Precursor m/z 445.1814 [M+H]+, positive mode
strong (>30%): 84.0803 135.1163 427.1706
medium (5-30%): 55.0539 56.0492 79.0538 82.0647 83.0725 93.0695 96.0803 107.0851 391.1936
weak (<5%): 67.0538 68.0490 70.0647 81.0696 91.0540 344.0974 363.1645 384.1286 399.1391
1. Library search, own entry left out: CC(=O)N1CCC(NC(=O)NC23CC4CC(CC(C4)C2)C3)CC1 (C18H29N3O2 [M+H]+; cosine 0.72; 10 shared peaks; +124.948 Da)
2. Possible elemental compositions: C22H31Cl2FN2O2 (-1.2 ppm), C25H30Cl2N2O (+1.4 ppm), C20H32N2O5S2 (-2.6 ppm), C18H27Cl2FN8 (+4.8 ppm); 103 CHNOPSFCl formulas within 5 ppm
3. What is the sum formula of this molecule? C25H30Cl2N2O
4. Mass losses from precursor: H2O (water) to 427.1706
5. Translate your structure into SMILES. OC(c1cc(C23CC4CC(CC(C4)C2)C3)nc2c(Cl)cc(Cl)cc12)C1CCCCN1
6. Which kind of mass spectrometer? Orbitrap ID-X
7. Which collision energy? NCE 60%
